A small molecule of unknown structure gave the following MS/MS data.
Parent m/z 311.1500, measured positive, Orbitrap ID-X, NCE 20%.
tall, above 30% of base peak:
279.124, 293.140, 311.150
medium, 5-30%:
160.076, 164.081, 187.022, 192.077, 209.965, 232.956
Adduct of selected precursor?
[M+H]+
Uncharged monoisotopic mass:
310.1430
Main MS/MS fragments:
293.140 C17H17N4O+; 279.124 C16H15N4O+
Determine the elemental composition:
C17H18N4O2
Determine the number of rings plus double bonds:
11
What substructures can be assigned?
amide, methoxy, benzene ring, pyrazole, pyrimidine
SMILES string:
CCc1cc(C(=O)Nc2cc(C)ccc2OC)nc2ccnn12
Common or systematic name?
7-ETHYL-N-(2-METHOXY-5-METHYLPHENYL)PYRAZOLO[1,5-A]PYRIMIDINE-5-CARBOXAMIDE
